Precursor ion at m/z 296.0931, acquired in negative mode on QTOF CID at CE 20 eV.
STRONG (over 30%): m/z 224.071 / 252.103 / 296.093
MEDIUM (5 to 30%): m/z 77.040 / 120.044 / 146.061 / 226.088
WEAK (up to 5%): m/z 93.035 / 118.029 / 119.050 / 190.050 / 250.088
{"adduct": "[M-H]-", "formula": "C17H15NO4", "smiles": "O=C(O)c1cccc(C(=O)N2CCOc3ccccc3C2)c1"}
